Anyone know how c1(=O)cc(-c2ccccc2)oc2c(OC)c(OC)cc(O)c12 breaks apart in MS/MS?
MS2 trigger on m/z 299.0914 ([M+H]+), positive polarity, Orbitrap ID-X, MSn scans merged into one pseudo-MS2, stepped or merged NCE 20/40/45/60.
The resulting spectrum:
- 103.0542/34
- 136.0155/15
- 152.0621/24
- 153.0183/21
- 153.0699/10
- 238.0627/29
- 255.0654/100
- 267.0655/24
- 281.0450/13
- 283.0605/73
- 284.0683/41
- 299.0917/96
